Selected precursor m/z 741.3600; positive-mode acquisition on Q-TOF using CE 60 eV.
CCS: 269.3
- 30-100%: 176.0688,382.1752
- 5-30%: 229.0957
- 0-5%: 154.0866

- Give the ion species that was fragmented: [2M+Na]+
- Anyone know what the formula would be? C19H25N3O4
- Determine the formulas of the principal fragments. 229.0957 C11H14N2NaO2+
- Index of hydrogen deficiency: 9
- Which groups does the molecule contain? lactam, methoxy, benzene ring
- Predicted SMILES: c1(-c2noc(CC3CCCCNC3=O)n2)ccc(OC(C)C)c(OC)c1
